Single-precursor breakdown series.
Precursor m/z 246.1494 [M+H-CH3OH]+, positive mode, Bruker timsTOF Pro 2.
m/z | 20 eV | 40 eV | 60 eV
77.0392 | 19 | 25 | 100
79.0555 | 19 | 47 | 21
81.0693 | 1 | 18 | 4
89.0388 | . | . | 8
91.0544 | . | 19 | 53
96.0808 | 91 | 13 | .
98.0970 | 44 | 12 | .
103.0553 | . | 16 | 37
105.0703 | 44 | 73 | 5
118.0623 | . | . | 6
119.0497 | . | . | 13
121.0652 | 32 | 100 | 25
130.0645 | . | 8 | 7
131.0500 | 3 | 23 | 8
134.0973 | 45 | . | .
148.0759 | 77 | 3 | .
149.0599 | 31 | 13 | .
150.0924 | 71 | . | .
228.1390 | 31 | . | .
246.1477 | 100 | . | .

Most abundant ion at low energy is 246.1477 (C15H20NO2+); at high energy it is 77.0392 (C6H5+).
Fragments	228.1390 C15H18NO+, 150.0924 C9H12NO+, 149.0599 C9H9O2+, 148.0759 C9H10NO+, 134.0973 C9H12N+, 131.0500 C9H7O+, 121.0652 C8H9O+, 119.0497 C8H7O+
Formula	C16H23NO3
Smiles	COCc1cccc(CC(=O)NCC2CCCC2O)c1
Name	N-{[(1R,2S)-2-hydroxycyclopentyl]methyl}-2-[3-(methoxymethyl)phenyl]acetamide
